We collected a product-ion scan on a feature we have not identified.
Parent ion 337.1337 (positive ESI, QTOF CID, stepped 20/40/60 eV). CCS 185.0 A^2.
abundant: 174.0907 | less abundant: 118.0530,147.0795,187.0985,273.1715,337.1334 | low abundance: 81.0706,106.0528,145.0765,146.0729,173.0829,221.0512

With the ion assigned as [M+H]+, the free molecule has mass 337.1337 - 1.0073 = 336.1264.
Formula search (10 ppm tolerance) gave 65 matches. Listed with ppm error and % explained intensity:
C15H20N4O3S +2.4 ppm, 100%
C16H13FN8 +5.1 ppm, 95%
C9H21N8O2PS +5.5 ppm, 98%
Coverage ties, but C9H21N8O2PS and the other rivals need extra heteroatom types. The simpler C15H20N4O3S is right (+2.4 ppm; RDBE 8).
How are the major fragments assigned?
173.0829 C9H9N4+, loss of C6H12O3S
146.0729 C8H8N3+, loss of C7H13NO3S
81.0706 C6H9+, loss of C9H12N4O3S
Here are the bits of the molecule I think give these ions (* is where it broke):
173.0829 *Nc1cccc(-c2ncn(C)n2)c1
146.0729 *c1cccc(-c2ncn(*)n2)c1
Formula C15H20N4O3S - structure Cn1cnc(-c2cccc(NS(=O)(=O)CC3CCCCO3)c2)n1.
Note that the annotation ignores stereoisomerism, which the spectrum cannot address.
